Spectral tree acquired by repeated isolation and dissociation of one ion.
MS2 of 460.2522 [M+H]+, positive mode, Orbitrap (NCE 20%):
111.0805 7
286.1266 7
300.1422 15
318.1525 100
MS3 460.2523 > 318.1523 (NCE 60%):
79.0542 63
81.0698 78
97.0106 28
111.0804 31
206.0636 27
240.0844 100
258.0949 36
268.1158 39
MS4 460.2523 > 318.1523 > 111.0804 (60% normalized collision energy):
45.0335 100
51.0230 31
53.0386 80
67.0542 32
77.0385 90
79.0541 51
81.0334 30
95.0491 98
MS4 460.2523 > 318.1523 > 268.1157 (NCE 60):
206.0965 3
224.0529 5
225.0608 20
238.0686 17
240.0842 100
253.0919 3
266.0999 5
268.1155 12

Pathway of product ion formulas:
C26H38NO4S+ -(C8H14O2)-> C18H24NO2S+ -(C11H13NOS)-> C7H11O+
C26H38NO4S+ -(C8H14O2)-> C18H24NO2S+ -(CH6O2)-> C17H18NS+
{"formula": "C26H37NO4S", "smiles": "COC1CCC(N(C(=O)C2CCC(C)CC2)c2cc(C3=CCCCC3)sc2C(=O)O)CC1"}
